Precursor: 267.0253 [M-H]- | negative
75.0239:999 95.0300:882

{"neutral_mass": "268.0318", "formula": "C11H9FN2O3S", "fragments": "95.0300 C6H4F-; 75.0239 C6H3-", "groups": "sulfonamide, benzene ring, pyridine, aryl fluoride", "smiles": "S(=O)(=O)(Nc1cccnc1O)c1ccccc1F", "name": "2-fluoro-N-(2-hydroxypyridin-3-yl)benzene-1-sulfonamide", "instrument": "Bruker timsTOF Pro 2", "collision_energy": "60 eV", "ccs": "150.8"}
